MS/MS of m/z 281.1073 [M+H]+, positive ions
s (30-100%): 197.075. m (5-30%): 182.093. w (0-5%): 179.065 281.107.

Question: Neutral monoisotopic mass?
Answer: 280.0994
Question: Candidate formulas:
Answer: C12H13F5N2 (+0.5 ppm), C12H16N4O2S (+2.2 ppm), C9H20N4O2S2 (-9.8 ppm); 28 CHNOPSFCl formulas within 10 ppm
Question: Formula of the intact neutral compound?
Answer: C12H16N4O2S
Question: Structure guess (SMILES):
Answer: Cc1noc(C2CC(O)CN2CCc2ccns2)n1
Question: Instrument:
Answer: Bruker timsTOF Pro 2
Question: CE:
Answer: 20 eV
